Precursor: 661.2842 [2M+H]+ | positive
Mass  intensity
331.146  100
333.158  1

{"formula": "C18H19FN2O3", "instrument": "Bruker timsTOF Pro 2", "collision_energy": "20 eV", "ccs": "270.7"}
